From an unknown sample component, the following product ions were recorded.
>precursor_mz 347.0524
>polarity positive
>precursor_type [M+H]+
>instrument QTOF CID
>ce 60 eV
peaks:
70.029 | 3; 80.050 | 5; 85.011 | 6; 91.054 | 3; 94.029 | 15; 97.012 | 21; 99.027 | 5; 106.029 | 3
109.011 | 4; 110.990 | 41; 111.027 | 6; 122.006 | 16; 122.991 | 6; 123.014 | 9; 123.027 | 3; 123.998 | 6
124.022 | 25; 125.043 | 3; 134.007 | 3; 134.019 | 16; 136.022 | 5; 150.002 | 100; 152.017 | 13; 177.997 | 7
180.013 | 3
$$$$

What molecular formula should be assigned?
C16H14N2O3S2
Structure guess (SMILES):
O=C(c1cnc(-c2ccco2)s1)N1CCOC(c2ccsc2)C1
